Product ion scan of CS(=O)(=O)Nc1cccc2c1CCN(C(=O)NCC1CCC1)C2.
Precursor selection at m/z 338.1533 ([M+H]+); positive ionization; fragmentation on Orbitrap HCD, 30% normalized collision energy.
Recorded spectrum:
**Intense** 130.0653 [C9H8N+]; 148.0997 [C9H12N2+]; 227.0854 [C10H15N2O2S+]
**Moderate** 131.0731 [C9H9N+]; 146.0840 [C9H10N2+]; 174.0791 [C10H10N2O+]; 210.0588 [C10H12NO2S+]; 271.0753
**Faint** 119.0732 [C8H9N+]; 132.0809 [C9H10N+]; 147.0918 [C9H11N2+]; 253.0645 [C11H13N2O3S+]; 338.1540 [C16H24N3O3S+]
